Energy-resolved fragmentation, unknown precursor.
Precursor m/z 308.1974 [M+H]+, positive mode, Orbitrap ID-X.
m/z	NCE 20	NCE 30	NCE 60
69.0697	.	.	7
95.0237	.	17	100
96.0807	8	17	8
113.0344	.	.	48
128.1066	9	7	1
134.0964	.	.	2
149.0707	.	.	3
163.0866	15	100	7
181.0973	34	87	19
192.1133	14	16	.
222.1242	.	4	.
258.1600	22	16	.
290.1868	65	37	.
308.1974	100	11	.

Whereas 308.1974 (C16H26N3O3+) is the most intense fragment under gentle conditions, 95.0237 (C4H3N2O+) prevails under harsh ones.
- Major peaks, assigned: 290.1868 C16H24N3O2+; 258.1600 C15H20N3O+; 192.1133 C10H14N3O+; 163.0866 C9H11N2O+; 96.0807 C6H10N+; 95.0237 C4H3N2O+
- Elemental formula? C16H25N3O3
- Output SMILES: O(C)CC1(O)CCN(C(=O)c2ccn(C3CCCC3)n2)CC1
